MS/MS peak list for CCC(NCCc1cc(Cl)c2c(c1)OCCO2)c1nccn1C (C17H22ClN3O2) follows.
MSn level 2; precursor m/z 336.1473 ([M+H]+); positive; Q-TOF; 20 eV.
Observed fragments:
336.1485 8 C17H23ClN3O2+
254.0940 19 C13H17ClNO2+
197.0370 2 C10H10ClO2+
123.0923 100 C7H11N2+
83.0605 16 C4H7N2+
